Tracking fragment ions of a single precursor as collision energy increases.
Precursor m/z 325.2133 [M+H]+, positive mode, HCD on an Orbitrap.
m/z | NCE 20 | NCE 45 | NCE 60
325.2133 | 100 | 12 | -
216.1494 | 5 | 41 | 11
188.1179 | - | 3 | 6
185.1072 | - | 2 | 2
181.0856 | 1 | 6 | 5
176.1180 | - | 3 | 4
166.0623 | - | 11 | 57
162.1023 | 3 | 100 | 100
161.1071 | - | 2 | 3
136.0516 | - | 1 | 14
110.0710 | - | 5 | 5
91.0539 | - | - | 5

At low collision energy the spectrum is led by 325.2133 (C18H25N6+); at high energy, 162.1023 (C9H12N3+) takes over.
Question: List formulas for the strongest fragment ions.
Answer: 216.1494 C13H18N3+, 162.1023 C9H12N3+
Question: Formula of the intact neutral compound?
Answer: C18H24N6
Question: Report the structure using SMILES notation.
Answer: Cc1cc(NC2CCN(c3ncnc4c3CCCC4)CC2)ncn1
Question: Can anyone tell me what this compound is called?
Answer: 6-methyl-N-[1-(5,6,7,8-tetrahydroquinazolin-4-yl)piperidin-4-yl]pyrimidin-4-amine
